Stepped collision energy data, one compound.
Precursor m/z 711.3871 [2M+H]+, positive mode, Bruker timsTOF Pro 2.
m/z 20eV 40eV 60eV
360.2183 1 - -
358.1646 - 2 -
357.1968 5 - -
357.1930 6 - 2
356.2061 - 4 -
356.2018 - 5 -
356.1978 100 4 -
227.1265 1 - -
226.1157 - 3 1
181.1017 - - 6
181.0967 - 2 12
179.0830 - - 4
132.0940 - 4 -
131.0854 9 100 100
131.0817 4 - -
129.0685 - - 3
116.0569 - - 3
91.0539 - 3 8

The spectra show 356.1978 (C20H26N3O3+) as the strongest signal at low energy, with 131.0854 (C10H11+) taking its place at high energy.
Interpreted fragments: 356.1978 C20H26N3O3+, 181.0967 C9H13N2O2+, 131.0854 C10H11+
Formula: C20H25N3O3
Structure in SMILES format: CC12CN(CC(=O)NC(c3ccccc3)C3CC3)CC1(C)C(=O)NC2=O
